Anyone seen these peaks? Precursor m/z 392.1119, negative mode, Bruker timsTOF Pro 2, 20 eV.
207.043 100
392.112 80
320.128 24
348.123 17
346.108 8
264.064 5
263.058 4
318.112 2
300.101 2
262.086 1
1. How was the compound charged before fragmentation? [M-H]-
2. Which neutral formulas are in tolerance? C11H20F4N5O4P (+0.7 ppm), C20H18F3NO4 (+1.0 ppm), C17H25ClFNO4S (+3.8 ppm), C14H29ClFNO4S2 (-4.8 ppm), C21H17ClFN5 (+9.0 ppm); 139 CHNOPSFCl formulas within 10 ppm
3. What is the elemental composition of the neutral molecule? C20H18F3NO4
4. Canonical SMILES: O=C(O)CN(C(=O)c1ccc(-c2cc(F)c(F)c(F)c2)cc1)C1CCOCC1
5. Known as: 2-[N-(oxan-4-yl)-1-{3',4',5'-trifluoro-[1,1'-biphenyl]-4-yl}formamido]acetic acid
